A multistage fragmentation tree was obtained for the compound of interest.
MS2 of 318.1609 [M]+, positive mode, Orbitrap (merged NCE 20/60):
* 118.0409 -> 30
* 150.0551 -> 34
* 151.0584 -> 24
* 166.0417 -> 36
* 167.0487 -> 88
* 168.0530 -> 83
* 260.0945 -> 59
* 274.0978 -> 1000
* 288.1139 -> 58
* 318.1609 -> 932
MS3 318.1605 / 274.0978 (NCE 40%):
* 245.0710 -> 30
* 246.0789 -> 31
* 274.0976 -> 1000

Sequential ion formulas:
C20H20N3O+, minus C3H8 gives C17H12N3O+
formula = C20H20N3O+
class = Organoheterocyclic compounds > Benzoxazines > Phenoxazines
name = nile blue(1+)
smiles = CC[N+](CC)=c1ccc2nc3c(cc(N)c4ccccc43)oc-2c1
